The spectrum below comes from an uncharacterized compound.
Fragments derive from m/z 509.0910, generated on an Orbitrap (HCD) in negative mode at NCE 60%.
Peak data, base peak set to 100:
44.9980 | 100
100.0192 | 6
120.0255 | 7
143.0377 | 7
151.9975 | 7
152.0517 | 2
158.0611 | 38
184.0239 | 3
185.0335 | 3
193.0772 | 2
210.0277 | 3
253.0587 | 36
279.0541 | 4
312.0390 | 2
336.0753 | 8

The [M+HCOO]- assignment implies a neutral mass of 509.0910 - 44.9982 = 464.0928 Da.
Accurate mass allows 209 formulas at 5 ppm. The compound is C21H16F4N4O2S (-0.5 ppm, 14 rings plus double bonds).
With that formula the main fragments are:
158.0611 C10H8NO-, loss of C12H9F4N3O3S
151.9975 C7H3FNS-, loss of C15H14F3N3O4
120.0255 C7H3FN-, loss of C15H14F3N3O4S
100.0192 C7H2N-, loss of C15H15F4N3O4S
Here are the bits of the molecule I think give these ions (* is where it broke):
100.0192 *c1ccc(C#N)c(*)c1
Classification: Imidazolidines
Compound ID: Enzalutamide; molecular formula C21H16F4N4O2S; SMILES CNC(=O)c1ccc(N2C(=S)N(c3ccc(C#N)c(C(F)(F)F)c3)C(=O)C2(C)C)cc1F
